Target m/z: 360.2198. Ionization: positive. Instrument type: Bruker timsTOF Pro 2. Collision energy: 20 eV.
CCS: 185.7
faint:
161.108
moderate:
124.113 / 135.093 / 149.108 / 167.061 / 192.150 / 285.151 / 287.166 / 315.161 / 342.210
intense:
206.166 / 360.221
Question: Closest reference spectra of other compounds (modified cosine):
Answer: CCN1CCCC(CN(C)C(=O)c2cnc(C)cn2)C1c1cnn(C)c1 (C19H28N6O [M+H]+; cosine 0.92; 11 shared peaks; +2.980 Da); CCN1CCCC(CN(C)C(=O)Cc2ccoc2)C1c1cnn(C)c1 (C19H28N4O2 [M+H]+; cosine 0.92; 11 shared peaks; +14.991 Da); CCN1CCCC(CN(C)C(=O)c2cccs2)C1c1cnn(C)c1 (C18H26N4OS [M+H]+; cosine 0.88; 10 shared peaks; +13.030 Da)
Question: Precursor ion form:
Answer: [M+H]+
Question: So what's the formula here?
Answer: C19H26FN5O
Question: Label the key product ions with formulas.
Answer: 342.210 C19H25FN5+; 315.161 C17H20FN4O+; 287.166 C16H20FN4+; 285.151 C16H18FN4+; 192.150 C11H18N3+; 167.061 C8H8FN2O+; 149.108 C9H13N2+; 124.113 C8H14N+
Question: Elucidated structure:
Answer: CCN1CCCC(CN(C)C(=O)c2ccc(F)cn2)C1c1cnn(C)c1
